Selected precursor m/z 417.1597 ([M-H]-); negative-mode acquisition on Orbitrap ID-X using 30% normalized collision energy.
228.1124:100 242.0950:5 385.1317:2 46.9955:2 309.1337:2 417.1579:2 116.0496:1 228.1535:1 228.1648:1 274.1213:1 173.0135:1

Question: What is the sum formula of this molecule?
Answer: C20H26N4O4S
Question: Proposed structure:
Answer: O=C(OC)C(CCSC)NC(=O)N1CCN(C(=O)c2c[nH]c3ccccc23)CC1
